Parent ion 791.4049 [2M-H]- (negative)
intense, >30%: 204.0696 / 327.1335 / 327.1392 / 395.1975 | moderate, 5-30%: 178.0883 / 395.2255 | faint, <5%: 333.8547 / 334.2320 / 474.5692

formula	C23H28N2O4
fragments	395.1975 C23H27N2O4-; 327.1335 C18H19N2O4-; 178.0883 C10H12NO2-
name	N-{[2-(cyclopentyloxy)phenyl]methyl}-2-(3-hydroxyphenyl)morpholine-4-carboxamide
smiles	O=C(NCc1ccccc1OC1CCCC1)N1CCOC(c2cccc(O)c2)C1
instrument	Bruker timsTOF Pro 2
collision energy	40 eV
ccs	268.9
